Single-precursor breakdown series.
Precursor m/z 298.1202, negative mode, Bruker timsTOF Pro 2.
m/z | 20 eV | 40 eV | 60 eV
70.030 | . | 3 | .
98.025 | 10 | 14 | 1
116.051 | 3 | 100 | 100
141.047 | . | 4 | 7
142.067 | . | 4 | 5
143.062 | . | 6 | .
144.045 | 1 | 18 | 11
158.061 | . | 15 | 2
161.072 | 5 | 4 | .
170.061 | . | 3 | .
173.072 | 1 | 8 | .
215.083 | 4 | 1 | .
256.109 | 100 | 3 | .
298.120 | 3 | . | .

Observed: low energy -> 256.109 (C14H14N3O2-) base peak; high energy -> 116.051 (C8H6N-) base peak.
Precursor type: [M-H]-. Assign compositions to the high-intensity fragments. 256.109 C14H14N3O2-; 158.061 C10H8NO-; 144.045 C9H6NO-; 116.051 C8H6N-; 98.025 C4H4NO2-. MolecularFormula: C16H17N3O3. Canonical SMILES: O=C(NCc1cc(C)no1)C1Cc2ccccc2N1C(C)=O.
